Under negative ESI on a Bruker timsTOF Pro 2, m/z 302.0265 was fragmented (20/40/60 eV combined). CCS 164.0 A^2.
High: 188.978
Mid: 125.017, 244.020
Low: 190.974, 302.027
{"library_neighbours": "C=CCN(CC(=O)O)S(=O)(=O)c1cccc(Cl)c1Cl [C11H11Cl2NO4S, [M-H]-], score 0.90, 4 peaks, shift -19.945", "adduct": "[M-H]-", "neutral_mass": "303.0332", "candidate_formulas": "C12H14ClNO4S (+1.9 ppm), C7H15Cl2N5O2S (+4.7 ppm), C10H5N7O5 (-4.8 ppm), C13H7ClFN5O (+4.8 ppm), C8H12F3N3O2S2 (+4.9 ppm); 62 CHNOPSFCl formulas within 10 ppm", "formula": "C12H14ClNO4S", "fragments": "244.020 C10H11ClNO2S-, 188.978 C7H6ClO2S-, 125.017 C7H6Cl-", "smiles": "C=CCN(CC(=O)O)S(=O)(=O)c1cc(Cl)ccc1C"}
